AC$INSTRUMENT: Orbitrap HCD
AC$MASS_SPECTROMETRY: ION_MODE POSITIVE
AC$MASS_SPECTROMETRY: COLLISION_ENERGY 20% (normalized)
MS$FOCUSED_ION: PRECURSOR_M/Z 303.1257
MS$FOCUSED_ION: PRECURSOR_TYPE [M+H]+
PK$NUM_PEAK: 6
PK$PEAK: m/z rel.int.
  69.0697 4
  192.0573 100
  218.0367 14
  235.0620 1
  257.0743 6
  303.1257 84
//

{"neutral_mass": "302.1186", "formula": "C17H19ClN2O", "fragments": "218.0367 C12H9ClNO+, 192.0573 C11H11ClN+, 69.0697 C5H9+", "groups": "amide; benzene ring; aryl chloride", "smiles": "Cc1[nH]c(-c2ccc(Cl)cc2)cc1C(=O)NC1CCCC1", "name": "5-(4-chlorophenyl)-N-cyclopentyl-2-methyl-1H-pyrrole-3-carboxamide"}
